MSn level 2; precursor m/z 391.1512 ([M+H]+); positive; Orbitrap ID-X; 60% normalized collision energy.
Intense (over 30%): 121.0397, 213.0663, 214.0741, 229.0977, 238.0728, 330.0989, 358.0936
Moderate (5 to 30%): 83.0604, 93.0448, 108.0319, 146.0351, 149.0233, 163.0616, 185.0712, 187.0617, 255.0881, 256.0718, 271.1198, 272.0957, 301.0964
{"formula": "C20H18N6O3", "rdbe": "15", "class": "Organoheterocyclic compounds > Diazines > Pyrimidines and pyrimidine derivatives", "groups": "amide, methoxy, benzene ring, pyridine, imidazole, pyrimidine", "smiles": "COc1ccc(-c2cc3nccn3c(Nc3ncccc3C(N)=O)n2)cc1OC", "name": "BAY 61-3606"}
